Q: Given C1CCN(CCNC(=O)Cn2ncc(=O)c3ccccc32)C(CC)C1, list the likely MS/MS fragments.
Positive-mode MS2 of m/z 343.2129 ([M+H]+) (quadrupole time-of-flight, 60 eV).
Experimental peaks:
# above 30% of base peak
132.045
# 5-30%
131.061 [C8H7N2+], 159.056 [C9H7N2O+], 77.040 [C6H5+], 104.051, 105.035
# below 5%
120.045
Collision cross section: 183.1
